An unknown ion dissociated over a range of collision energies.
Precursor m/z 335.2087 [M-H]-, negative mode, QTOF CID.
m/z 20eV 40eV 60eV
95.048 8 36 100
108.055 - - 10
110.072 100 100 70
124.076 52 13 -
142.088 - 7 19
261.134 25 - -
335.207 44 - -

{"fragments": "261.134 C13H17N4O2-; 142.088 C7H12NO2-; 124.076 C7H10NO-; 110.072 C5H8N3-; 108.055 C5H6N3-", "formula": "C17H28N4O3", "smiles": "Cc1cc(NC(=O)N2CC(C(=O)OC(C)(C)C)CCC2C)n(C)n1", "name": "tert-butyl 1-[(1,3-dimethyl-1H-pyrazol-5-yl)carbamoyl]-6-methylpiperidine-3-carboxylate"}
